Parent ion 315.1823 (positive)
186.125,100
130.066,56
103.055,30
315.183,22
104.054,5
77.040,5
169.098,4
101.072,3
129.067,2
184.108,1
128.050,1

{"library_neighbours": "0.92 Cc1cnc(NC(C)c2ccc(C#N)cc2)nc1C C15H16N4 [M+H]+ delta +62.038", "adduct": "[M+H]+", "candidate_formulas": "C14H23FN4O3 (-1.3 ppm), C17H22N4O2 (+2.4 ppm), C14H28F2O3S (+7.3 ppm), C14H26N4O2S (-8.4 ppm); 28 CHNOPSFCl formulas within 10 ppm", "formula": "C17H22N4O2", "fragments": "186.125 C8H16N3O2+; 169.098 C8H13N2O2+; 130.066 C9H8N+; 103.055 C8H7+; 101.072 C4H9N2O+; 77.040 C6H5+", "rdbe": "9", "smiles": "CCN(CC(=O)N1CCNC(=O)C1)C(C)c1ccc(C#N)cc1", "name": "4-(1-{ethyl[2-oxo-2-(3-oxopiperazin-1-yl)ethyl]amino}ethyl)benzonitrile", "instrument": "Bruker timsTOF Pro 2", "collision_energy": "20/40/60 eV combined", "ccs": "174.6"}
